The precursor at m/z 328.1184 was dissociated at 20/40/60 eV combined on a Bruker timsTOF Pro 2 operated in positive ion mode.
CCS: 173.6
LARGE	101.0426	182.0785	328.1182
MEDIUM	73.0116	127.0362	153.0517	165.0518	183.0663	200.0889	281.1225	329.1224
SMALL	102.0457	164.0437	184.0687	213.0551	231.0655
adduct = [M+H]+
precursor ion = C16H20F2NO2S+
fragments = 281.1225 C15H17F2NO2+, 200.0889 C10H12F2NO+, 182.0785 C10H10F2N+, 165.0518 C10H7F2+, 153.0517 C9H7F2+, 127.0362 C7H5F2+, 101.0426 C5H9S+, 73.0116 C3H5S+
formula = C16H19F2NO2S
groups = amide, thioether, benzene ring, aryl fluoride
smiles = CSC1(C(=O)NC2CCOC2c2ccc(F)c(F)c2)CCC1
name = rac-N-[(2R,3S)-2-(3,4-difluorophenyl)oxolan-3-yl]-1-(methylsulfanyl)cyclobutane-1-carboxamide
